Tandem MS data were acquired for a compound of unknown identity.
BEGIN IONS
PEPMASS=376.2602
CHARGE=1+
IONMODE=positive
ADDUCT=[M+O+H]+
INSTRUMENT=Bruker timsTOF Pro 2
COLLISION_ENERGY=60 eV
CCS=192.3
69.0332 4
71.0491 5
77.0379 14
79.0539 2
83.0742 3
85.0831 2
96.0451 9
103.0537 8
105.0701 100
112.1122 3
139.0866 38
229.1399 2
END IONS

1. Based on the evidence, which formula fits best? C21H33N3O2
2. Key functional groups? alcohol, tertiary amine, urea, benzene ring, pyrrolidine
3. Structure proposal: N1(CCc2ccccc2)CCC(CNC(=O)N2CCCC2(CC)CO)C1
